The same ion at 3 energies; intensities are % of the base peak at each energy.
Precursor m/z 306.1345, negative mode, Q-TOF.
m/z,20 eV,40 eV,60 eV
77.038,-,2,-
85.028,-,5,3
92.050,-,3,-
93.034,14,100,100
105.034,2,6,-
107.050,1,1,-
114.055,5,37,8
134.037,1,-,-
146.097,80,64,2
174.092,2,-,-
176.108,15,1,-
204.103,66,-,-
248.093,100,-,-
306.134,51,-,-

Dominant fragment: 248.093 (C13H14NO4-) at low energy, 93.034 (C6H5O-) at high energy.
Adduct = [M-H]-
Fragments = 248.093 C13H14NO4-; 204.103 C12H14NO2-; 176.108 C11H14NO-; 146.097 C10H12N-; 114.055 C5H8NO2-; 93.034 C6H5O-
Formula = C16H21NO5
Smiles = CC1(C(=O)O)CN(C(=O)C(Oc2ccccc2)C(C)(C)O)C1
